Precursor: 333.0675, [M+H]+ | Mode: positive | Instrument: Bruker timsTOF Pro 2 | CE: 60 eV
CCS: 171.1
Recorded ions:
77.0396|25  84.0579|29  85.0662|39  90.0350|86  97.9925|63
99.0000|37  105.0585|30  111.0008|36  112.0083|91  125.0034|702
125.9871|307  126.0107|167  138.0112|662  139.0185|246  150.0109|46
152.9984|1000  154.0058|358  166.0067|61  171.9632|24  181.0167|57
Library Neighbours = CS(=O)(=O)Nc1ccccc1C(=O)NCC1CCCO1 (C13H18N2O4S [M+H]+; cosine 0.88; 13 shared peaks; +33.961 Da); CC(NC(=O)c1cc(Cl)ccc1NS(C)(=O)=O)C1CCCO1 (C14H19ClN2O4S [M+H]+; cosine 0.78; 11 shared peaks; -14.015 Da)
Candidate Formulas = C12H14F5O3P (+0.5 ppm), C13H17ClN2O4S (+1.4 ppm), C11H19ClF2N2OS2 (+2.1 ppm); 99 CHNOPSFCl formulas within 10 ppm
Formula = C13H17ClN2O4S
Fragments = 154.0058 C7H5ClNO+, 138.0112 C7H5ClN+, 126.0107 C6H5ClN+
Diagnostic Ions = 77.0396 = phenyl
Rdbe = 6
Groups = amide, aniline nitrogen, sulfonamide, benzene ring, aryl chloride
Smiles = CS(=O)(=O)Nc1ccc(Cl)cc1C(=O)NCC1CCCO1
